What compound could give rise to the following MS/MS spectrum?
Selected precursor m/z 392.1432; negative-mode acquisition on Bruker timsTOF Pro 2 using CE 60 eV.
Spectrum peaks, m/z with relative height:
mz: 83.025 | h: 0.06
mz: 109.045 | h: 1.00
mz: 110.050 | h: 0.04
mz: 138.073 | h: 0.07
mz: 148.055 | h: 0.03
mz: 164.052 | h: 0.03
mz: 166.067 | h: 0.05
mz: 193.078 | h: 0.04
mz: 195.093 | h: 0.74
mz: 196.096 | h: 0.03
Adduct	[M+HCOO]-
Neutral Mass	347.1445
Precursor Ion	C19H20F2N3O4-
Fragments	195.093 C10H12FN2O-, 109.045 C7H6F-, 83.025 C3H3N2O-
Formula	C18H19F2N3O2
Rdbe	10
Groups	amide, urea, benzene ring, aryl fluoride
Smiles	c1c(CNC(=O)CNC(=O)NCc2ccc(F)cc2)ccc(F)c1C
